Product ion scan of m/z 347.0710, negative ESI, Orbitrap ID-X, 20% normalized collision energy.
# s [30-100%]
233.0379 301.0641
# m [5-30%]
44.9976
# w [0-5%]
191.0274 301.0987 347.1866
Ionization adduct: [M+HCOO]-. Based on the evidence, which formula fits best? C15H14N2O3S. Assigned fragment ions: 301.0641 C15H13N2O3S-; 233.0379 C11H9N2O2S-. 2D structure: CC(O)(CNC(=O)c1ccc2ncsc2c1)c1ccco1.
